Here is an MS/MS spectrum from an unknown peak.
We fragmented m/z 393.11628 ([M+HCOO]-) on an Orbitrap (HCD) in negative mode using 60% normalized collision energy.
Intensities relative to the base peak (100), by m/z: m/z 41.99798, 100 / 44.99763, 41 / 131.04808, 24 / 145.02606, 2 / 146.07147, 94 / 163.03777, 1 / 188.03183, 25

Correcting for [M+HCOO]-, the parent compound comes out at 393.11628 - 44.9982 = 348.1181 Da.
Elemental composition C17H15F3N4O (-4.9 ppm, RDBE 11), picked from 43 formulas within 5 ppm.
Annotated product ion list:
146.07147 C8H8N3-, loss of C10H8F3NO3
131.04808 C7H5N3-, loss of C11H11F3NO3
41.99798 CNO-, loss of C17H16F3N3O2; cyanate
Each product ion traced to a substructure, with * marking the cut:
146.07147 *Cc1nc2cccnc2n1C
131.04808 *c1nc2cccnc2n1C
Assigned: N-(2-{3-METHYL-3H-IMIDAZO[4,5-B]PYRIDIN-2-YL}ETHYL)-4-(TRIFLUOROMETHYL)BENZAMIDE / C17H15F3N4O / Cn1c(CCNC(=O)c2ccc(C(F)(F)F)cc2)nc2cccnc21
